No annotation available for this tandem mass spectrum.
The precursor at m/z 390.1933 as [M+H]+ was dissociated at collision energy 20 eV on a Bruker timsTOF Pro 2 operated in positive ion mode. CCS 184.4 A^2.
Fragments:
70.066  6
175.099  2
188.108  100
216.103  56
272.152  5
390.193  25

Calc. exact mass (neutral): 389.1852
Identify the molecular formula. C22H23N5O2
Substructures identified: amide; benzene ring; pyridine; pyrrolidine; pyrazole
Annotated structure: O=C(Nc1cnn(Cc2ccncc2)c1)C1CCCN1C(=O)Cc1ccccc1
